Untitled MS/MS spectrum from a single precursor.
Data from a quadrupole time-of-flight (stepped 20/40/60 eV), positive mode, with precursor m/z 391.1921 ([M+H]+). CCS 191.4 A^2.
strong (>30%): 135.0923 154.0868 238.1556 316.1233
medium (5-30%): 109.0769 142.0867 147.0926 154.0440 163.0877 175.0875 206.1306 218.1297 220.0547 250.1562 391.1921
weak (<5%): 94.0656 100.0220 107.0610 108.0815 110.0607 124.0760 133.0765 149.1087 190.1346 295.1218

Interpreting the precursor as [M+H]+ gives M = 391.1921 - 1.0073, i.e. 390.1848 Da.
How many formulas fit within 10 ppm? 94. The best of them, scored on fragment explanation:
C15H27FN6O3S -0.3 ppm, 100%
C13H21F3N10O -0.9 ppm, 98%
C16H31N4O3PS -1.6 ppm, 98%
C17H31ClN4O2S -2.1 ppm, 97%
C18H26N6O2S +2.6 ppm, 100%
Although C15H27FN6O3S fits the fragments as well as C18H26N6O2S does, the formula is C18H26N6O2S (+2.6 ppm, RDBE 9).
Peak-by-peak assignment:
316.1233 C15H18N5OS+, loss of C3H9NO
238.1556 C12H20N3O2+, loss of C6H7N3S
218.1297 C12H16N3O+, loss of C6H11N3OS
154.0868 C8H12NO2+, loss of C10H15N5S
154.0440 C6H8N3S+, loss of C12H19N3O2
142.0867 C7H12NO2+, loss of C11H15N5S
135.0923 C8H11N2+, loss of C10H16N4O2S
Substructure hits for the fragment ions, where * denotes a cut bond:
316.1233 *C(=O)CC(CNc1nc(C2CC2)ns1)C(*)c1cnn(C)c1C
238.1556 *C1CC(=O)N(CCOC)C1c1cnn(C)c1C
218.1297 *CCN1C(=O)CC(C*)C1c1cnn(C)c1C
154.0868 *CC1CC(=O)N(CCOC)C1*
Assigned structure COCCN1C(=O)CC(CNc2nc(C3CC3)ns2)C1c1cnn(C)c1C; molecular formula C18H26N6O2S.
Some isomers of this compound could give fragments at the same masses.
